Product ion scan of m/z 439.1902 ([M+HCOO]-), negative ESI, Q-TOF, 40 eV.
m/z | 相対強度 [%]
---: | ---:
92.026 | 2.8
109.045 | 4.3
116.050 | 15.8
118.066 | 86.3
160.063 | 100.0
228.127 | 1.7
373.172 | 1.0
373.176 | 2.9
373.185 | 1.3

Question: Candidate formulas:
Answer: C21H23FN6O (+0.7 ppm), C13H30N8O2S2 (-3.3 ppm), C20H31ClN4S (-9.6 ppm); 86 CHNOPSFCl formulas within 10 ppm
Question: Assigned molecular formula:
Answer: C21H23FN6O
Question: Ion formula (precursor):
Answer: C22H24FN6O3-
Question: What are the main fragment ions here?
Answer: 160.063 C7H6N5-; 118.066 C8H8N-; 116.050 C8H6N-; 109.045 C7H6F-
Question: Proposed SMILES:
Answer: O=C(NCCc1ccccc1F)C1CCN(c2cncc(-n3cccn3)n2)CC1
Question: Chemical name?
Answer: N-[2-(2-fluorophenyl)ethyl]-1-[6-(1H-pyrazol-1-yl)pyrazin-2-yl]piperidine-4-carboxamide
